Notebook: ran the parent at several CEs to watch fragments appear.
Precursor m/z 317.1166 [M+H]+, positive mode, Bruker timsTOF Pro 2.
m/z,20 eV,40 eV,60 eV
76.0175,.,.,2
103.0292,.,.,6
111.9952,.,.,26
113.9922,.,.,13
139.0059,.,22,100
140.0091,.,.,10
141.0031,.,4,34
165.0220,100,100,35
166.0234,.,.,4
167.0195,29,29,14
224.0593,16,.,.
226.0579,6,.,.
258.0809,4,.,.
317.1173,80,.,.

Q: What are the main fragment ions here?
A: 224.0593 C10H11ClN3O+; 165.0220 C8H6ClN2+
Q: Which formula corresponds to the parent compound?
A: C16H17ClN4O
Q: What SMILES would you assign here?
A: OCCN(Cc1cccnc1)Cc1cn2cc(Cl)ccc2n1
